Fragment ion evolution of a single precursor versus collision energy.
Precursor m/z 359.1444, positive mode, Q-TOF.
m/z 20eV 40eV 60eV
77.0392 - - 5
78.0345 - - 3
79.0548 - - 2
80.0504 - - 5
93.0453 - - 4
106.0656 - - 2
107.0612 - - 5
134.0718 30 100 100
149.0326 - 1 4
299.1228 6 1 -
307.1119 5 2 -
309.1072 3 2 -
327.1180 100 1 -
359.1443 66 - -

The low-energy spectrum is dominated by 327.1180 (C13H14F3N6O+), the high-energy spectrum by 134.0718 (C7H8N3+).
1. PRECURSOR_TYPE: [M+H]+
2. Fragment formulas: 327.1180 C13H14F3N6O+; 134.0718 C7H8N3+
3. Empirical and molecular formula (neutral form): C14H17F3N6O2
4. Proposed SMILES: n1(CC(=O)NC2CCc3nc(COC)nn3C2)ccc(C(F)(F)F)n1
